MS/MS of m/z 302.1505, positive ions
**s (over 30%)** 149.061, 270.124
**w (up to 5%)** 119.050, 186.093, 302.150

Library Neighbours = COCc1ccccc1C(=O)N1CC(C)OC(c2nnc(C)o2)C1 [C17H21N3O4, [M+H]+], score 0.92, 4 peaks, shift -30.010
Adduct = [M+H]+
Formula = C16H19N3O3
Precursor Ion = C16H20N3O3+
Rdbe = 9
Smiles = C1CC(c2nc(C)no2)CN1C(=O)c1ccccc1COC
Instrument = Bruker timsTOF Pro 2
Collision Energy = 20 eV
Ccs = 167.3
